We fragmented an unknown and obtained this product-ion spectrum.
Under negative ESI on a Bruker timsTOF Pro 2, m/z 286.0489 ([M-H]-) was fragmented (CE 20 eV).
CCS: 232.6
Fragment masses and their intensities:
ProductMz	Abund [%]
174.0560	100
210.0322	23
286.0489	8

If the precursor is [M-H]-, then M = 286.0489 + 1.0073 = 287.0562 Da.
Taking C12H14ClNO5 from the 44 candidates at 10 ppm (+0.4 ppm error, RDBE 6).
The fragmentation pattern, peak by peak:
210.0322 C10H9ClNO2-, loss of C2H4O3
174.0560 C10H8NO2-, loss of C2H5ClO3
Fragment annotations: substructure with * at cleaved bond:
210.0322 *CC1(*)CCCN1C(=O)c1ccc(Cl)o1
Formula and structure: C12H14ClNO5; COCC1(C(=O)O)CCCN1C(=O)c1ccc(Cl)o1
